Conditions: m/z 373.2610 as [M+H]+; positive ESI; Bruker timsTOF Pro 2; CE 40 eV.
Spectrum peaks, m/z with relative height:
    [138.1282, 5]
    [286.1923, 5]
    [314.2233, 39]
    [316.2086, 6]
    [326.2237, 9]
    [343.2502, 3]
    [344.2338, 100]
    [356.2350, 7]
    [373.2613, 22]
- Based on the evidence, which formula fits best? C21H32N4O2
- Which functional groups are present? amide, secondary amine, piperidine, imidazole
- Structure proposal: O=C(Cn1cnc2c1CCNC21CCOCC1)N1CCC(C2CCC2)CC1
